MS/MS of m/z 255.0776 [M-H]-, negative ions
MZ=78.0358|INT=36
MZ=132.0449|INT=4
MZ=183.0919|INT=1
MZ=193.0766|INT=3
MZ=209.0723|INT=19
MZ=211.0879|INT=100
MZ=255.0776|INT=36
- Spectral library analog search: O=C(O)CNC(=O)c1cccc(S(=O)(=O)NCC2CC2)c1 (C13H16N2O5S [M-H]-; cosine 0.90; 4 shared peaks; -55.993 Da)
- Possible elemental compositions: C14H12N2O3 (+0.3 ppm), C8H18Cl2N4O (-3.5 ppm), C8H13N6O2P (+4.4 ppm); 26 CHNOPSFCl formulas within 10 ppm
- Determine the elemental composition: C14H12N2O3
- Neutral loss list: CO2 (carbon dioxide) to 211.0879, CH2O2 (formic acid (or H2O + CO)) to 209.0723
- Which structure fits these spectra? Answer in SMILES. Cc1ccc(NC(=O)c2cccnc2)c(C(=O)O)c1
- Instrument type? Bruker timsTOF Pro 2
- Which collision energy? 20/40/60 eV combined
- CCS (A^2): 157.7
